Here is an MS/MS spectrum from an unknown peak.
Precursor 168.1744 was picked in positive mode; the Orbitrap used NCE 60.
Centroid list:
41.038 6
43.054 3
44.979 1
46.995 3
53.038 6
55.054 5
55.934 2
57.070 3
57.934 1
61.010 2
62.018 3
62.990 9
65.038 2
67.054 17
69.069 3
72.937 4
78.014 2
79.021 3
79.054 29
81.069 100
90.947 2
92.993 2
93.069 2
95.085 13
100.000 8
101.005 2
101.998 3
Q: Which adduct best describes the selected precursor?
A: [M+H]+
Q: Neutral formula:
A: C11H21N
Q: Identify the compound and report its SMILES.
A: CNC1(C)C2CCC(C2)C1(C)C
Q: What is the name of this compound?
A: N,2,3,3-tetramethylbicyclo[2.2.1]heptan-2-amine
Q: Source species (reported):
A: Wettsteinia inversa
